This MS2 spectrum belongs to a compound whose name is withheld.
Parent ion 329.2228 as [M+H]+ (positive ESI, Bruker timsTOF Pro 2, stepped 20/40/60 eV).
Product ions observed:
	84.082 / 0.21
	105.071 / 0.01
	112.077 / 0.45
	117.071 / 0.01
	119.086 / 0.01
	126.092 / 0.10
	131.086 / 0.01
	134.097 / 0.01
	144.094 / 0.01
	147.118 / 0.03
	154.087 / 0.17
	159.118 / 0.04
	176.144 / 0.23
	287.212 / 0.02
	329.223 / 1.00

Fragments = 176.144 C12H18N+, 159.118 C12H15+, 154.087 C8H12NO2+, 126.092 C7H12NO+, 112.077 C6H10NO+, 84.082 C5H10N+
Formula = C20H28N2O2
Rdbe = 8
Smiles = CC(=O)N1CCCC(C(=O)N2CCc3c(cccc3C(C)C)C2)C1
